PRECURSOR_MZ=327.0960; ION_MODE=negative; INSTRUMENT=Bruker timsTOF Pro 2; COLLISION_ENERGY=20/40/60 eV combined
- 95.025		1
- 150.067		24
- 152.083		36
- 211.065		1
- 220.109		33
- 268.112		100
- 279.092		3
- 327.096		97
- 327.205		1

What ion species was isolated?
[M-H]-
Which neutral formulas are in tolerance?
C15H15F3N2O3 (-0.6 ppm), C13H20N4O2S2 (+1.5 ppm), C11H25N2O3PS2 (-3.5 ppm), C13H14F6N2O (+6.8 ppm), C14H23Cl2FO3 (+7.5 ppm); 71 CHNOPSFCl formulas within 10 ppm
Elemental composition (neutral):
C13H20N4O2S2
Structure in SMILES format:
CSC(C)CC(=O)N1CCC(C(=O)Nc2nncs2)CC1
